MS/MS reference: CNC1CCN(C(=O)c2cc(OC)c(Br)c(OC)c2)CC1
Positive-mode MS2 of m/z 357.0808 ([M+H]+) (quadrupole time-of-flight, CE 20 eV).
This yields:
large, over 30%:
357.0818 [C15H22BrN2O3+], 242.9659 [C9H8BrO3+]
medium, 5 to 30%:
326.0399 [C14H17BrNO3+], 228.9867
small, up to 5%:
283.9909 [C11H11BrNO3+], 84.0818 [C5H10N+]
Ion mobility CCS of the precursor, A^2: 180.5
